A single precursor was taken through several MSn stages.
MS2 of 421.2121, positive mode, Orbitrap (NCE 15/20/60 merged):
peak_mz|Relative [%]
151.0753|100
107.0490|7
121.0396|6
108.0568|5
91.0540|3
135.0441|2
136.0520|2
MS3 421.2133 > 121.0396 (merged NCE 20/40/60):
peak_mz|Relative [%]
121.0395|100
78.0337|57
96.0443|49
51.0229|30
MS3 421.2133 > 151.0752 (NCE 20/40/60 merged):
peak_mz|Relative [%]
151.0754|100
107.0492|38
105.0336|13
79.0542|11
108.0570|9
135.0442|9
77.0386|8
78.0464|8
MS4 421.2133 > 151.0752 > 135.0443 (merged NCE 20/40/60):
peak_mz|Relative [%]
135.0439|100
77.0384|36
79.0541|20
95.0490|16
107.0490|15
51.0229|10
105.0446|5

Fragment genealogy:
C25H29N2O4+ -(C19H24O3)-> C6H5N2O+
C25H29N2O4+ -(C16H18N2O2)-> C9H11O2+ -(CH4)-> C8H7O2+
Adduct: [M+H]+
Formula: C25H28N2O4
Smiles: COc1ccc(CN(C(=O)c2ccc(OCC(C)C)cc2)c2ccccn2)cc1OC
